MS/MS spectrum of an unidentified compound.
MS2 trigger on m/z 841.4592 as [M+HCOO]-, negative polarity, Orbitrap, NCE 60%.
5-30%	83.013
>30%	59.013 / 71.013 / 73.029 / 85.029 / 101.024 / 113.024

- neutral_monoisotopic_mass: 796.4609
- Which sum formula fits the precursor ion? C43H69O16-
- What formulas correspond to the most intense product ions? 73.029 C3H5O2-; 71.013 C3H3O2-; 59.013 C2H3O2-
- Which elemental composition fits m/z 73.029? C3H5O2-
- The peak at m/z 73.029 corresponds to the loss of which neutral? C40H64O14
- Diagnostic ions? 59.013 = acetate or sugar cross-ring ion
- Molecular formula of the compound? C42H68O14
- Degree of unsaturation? 9
- Class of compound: Lipids and lipid-like molecules > Prenol lipids
- Biosynthetic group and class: Terpenoids > Triterpenoids
- Detected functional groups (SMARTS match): ester, alcohol, glycoside
- Proposed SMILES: CC1(C)CCC2(C(=O)OC3OC(CO)C(O)C(O)C3O)C(O)CC3(C)C(=CCC4C5(C)CCC(OC6OC(CO)C(O)C(O)C6O)C(C)(C)C5CCC43C)C2C1
- State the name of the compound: Eclalbasaponin I
- source_family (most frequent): Asteraceae
